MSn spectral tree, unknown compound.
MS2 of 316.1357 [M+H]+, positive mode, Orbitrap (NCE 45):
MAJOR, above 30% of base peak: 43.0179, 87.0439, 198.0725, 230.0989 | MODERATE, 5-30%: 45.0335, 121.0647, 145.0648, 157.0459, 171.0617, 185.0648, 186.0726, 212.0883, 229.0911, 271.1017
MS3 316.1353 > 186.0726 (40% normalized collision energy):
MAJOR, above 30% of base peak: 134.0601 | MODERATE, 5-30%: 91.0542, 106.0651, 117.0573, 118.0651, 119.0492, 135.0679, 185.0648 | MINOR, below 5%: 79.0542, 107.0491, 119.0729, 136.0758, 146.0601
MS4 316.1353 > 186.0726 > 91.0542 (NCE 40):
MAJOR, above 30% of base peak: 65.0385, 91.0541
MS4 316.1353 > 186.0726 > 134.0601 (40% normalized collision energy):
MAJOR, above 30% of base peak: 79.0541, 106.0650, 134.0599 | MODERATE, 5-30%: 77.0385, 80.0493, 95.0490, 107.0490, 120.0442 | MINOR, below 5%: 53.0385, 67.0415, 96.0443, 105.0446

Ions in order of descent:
C15H20F2NO4+ -(C6H10O3)-> C9H10F2NO+ -(C2H3F2NO)-> C7H7+
C15H20F2NO4+ -(C6H10O3)-> C9H10F2NO+ -(CH2F2)-> C8H8NO+
- What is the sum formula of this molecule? C15H19F2NO4
- Please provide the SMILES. O=C(O)CCCN1CCOC(c2ccc(OC(F)F)cc2)C1
